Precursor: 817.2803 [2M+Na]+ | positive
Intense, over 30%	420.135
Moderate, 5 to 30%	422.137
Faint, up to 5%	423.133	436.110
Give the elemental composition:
C21H23N3O3S
Top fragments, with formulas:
420.135 C21H23N3NaO3S+
Instrument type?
Bruker timsTOF Pro 2
CE:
20/40/60 eV combined
Collision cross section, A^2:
264.3
